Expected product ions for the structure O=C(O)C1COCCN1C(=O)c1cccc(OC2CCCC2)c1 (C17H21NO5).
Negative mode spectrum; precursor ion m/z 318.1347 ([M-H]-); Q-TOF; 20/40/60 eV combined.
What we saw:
Peak	mz	norm. int.
1	92.0265	15
2	161.0970	30
3	205.0873	100
4	318.1340	29
Ion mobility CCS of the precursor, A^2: 250.1
